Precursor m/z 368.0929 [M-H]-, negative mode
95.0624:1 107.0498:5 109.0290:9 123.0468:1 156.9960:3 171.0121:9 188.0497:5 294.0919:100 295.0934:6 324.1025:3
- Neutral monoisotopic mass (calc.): 369.0995
- Formula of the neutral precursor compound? C15H19N3O6S
- Ring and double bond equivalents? 8
- 2D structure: C(=O)(O)c1cc(S(=O)(=O)NCc2cc(C)nn2C)cc(OC)c1OC
- Instrument: Bruker timsTOF Pro 2
- Collision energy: stepped 20/40/60 eV
- CCS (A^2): 187.8
